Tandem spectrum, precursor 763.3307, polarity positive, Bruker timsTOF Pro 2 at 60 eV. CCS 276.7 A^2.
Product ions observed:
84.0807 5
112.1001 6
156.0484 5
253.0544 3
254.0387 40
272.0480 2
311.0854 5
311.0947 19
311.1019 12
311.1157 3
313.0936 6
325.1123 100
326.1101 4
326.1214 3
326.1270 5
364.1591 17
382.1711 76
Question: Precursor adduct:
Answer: [2M+H]+
Question: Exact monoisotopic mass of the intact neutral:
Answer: 381.1623
Question: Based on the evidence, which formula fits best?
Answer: C20H23N5OS
Question: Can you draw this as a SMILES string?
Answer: CC1CN(C(=O)c2csc(-c3cnn(-c4ccccc4)c3)n2)C(C)CN1C
